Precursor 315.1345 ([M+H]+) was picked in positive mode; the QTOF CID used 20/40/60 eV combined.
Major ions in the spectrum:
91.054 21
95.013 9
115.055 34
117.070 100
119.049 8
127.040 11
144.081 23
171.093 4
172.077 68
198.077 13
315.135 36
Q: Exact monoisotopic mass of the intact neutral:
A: 314.1267
Q: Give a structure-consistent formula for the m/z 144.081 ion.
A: C10H10N+
Q: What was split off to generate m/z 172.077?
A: C6H9NO3
Q: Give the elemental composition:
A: C17H18N2O4
Q: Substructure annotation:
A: ester; amide; methoxy; benzene ring
Q: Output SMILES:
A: COC(=O)C1(C(=O)NCc2coc(-c3ccc(C)cc3)n2)CC1
Q: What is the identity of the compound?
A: methyl 1-({[2-(4-methylphenyl)-1,3-oxazol-4-yl]methyl}carbamoyl)cyclopropane-1-carboxylate
